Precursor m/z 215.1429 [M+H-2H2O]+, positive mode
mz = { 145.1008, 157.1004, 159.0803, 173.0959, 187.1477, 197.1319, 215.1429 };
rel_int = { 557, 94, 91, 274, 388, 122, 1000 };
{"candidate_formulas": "C13H24F2S (+0.3 ppm), C15H22O3 (-0.6 ppm), C10H23ClN4O (+2.9 ppm), C8H22N6OS (-3.3 ppm), C9H23N4O2P (+3.6 ppm)", "formula": "C15H22O3", "class": "Prenol lipids", "np_class": "Terpenoids; Sesquiterpenoids", "name": "Procurcumadiol", "smiles": "CC1=CC(=O)C(=C(C)C)CC2(O)C1CCC2(C)O", "reported_from": "Curcuma phaeocaulis, Curcuma longa", "instrument": "Orbitrap ID-X", "collision_energy": "NCE 20%"}
